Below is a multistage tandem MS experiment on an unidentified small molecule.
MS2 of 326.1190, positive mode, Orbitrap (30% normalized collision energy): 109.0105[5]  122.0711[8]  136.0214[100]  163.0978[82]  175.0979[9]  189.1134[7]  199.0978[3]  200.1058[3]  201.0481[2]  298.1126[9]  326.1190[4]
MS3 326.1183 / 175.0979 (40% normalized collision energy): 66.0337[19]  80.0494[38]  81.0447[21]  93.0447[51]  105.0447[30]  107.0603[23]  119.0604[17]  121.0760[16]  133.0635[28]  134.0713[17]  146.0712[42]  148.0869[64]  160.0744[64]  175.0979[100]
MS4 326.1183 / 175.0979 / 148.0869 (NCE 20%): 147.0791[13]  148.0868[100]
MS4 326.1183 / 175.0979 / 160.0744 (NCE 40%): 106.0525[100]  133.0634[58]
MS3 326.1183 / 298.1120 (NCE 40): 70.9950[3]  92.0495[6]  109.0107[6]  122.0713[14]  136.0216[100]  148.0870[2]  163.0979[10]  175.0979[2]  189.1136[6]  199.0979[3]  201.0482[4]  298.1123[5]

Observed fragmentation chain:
C15H16N7S+, minus C6H5N3S gives C9H11N4+, minus CHN gives C8H10N3+
C15H16N7S+, minus C6H5N3S gives C9H11N4+, minus CH3 gives C8H8N4+
C15H16N7S+, minus N2 gives C15H16N5S+
1. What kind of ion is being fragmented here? [M+H]+
2. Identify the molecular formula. C15H15N7S
3. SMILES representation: Cc1cc(NCc2cn(-c3cccs3)nn2)n2nc(C)cc2n1
